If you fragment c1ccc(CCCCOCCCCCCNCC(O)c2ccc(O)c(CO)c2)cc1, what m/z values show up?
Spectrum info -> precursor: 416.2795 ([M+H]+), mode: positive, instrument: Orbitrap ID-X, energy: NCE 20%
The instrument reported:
strong (>30%): 398.269 380.258 232.170
medium (5-30%): 416.279 248.164 230.154
weak (<5%): 133.101 91.054
